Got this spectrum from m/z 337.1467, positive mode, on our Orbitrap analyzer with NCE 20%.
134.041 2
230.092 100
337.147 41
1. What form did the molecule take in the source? [M+H]+
2. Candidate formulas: C16H26F2OS2 (+0.3 ppm), C16H18F2N4O2 (-1.1 ppm), C8H20ClF3N8O (-1.9 ppm), C13H25ClN4O2S (+2.2 ppm); 30 CHNOPSFCl formulas within 5 ppm
3. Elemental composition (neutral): C16H18F2N4O2
4. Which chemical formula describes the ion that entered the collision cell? C16H19F2N4O2+
5. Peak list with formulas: 230.092 C12H12N3O2+
6. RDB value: 9
7. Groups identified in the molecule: urea; benzene ring; pyrrolidine; pyrazole
8. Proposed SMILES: Cc1c(NC(=O)N2CCC(F)(F)C2)c(=O)n(-c2ccccc2)n1C
